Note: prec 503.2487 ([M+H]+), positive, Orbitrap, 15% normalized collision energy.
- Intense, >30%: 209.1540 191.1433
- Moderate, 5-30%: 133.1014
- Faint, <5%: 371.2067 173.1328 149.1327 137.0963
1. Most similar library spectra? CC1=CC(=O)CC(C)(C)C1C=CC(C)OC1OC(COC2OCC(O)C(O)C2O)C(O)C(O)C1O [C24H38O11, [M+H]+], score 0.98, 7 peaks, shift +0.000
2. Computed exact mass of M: 502.2414
3. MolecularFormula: C24H38O11
4. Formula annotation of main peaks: 371.2067 C19H31O7+, 209.1540 C13H21O2+, 191.1433 C13H19O+, 137.0963 C9H13O+, 133.1014 C10H13+
5. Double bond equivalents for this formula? 6
